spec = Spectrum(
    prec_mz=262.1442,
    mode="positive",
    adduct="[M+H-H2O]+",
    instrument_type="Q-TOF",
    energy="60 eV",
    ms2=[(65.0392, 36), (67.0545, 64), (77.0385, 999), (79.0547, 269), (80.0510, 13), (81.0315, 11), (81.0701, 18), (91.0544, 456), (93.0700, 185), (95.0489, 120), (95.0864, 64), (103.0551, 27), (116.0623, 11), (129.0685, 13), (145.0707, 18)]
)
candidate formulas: C15H21NO4 (+1.5 ppm), C10H22ClN5O2 (+4.6 ppm), C8H18FN7O3 (+7.1 ppm), C13H18FN5O (-7.3 ppm); 13 CHNOPSFCl formulas within 10 ppm
formula: C15H21NO4
precursor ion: C15H20NO3+
rdbe: 6
smiles: O=C(NC1CC2CC2(C(=O)O)C1)C1CC2CCC(C1)O2
